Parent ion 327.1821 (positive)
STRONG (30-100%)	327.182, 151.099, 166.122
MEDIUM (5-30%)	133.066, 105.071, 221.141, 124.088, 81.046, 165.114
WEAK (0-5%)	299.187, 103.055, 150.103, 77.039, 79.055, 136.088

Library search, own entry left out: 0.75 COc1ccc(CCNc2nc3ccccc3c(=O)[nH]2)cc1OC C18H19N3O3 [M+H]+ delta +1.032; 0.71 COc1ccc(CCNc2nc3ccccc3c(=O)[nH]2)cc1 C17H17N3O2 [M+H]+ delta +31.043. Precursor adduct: [M+H]+. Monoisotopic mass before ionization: 326.1743. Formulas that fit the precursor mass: C18H22N4O2 (+1.7 ppm), C15H23FN4O3 (-1.8 ppm), C12H24F2N4O4 (-5.3 ppm); 34 CHNOPSFCl formulas within 10 ppm. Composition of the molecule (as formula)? C18H22N4O2. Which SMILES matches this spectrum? CN(Cc1ccnc(N(C)C)n1)C(=O)C1CCc2ccccc2O1. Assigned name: N-{[2-(dimethylamino)pyrimidin-4-yl]methyl}-N-methyl-3,4-dihydro-2H-1-benzopyran-2-carboxamide. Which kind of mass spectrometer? Bruker timsTOF Pro 2. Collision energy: stepped 20/40/60 eV. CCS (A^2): 175.0.
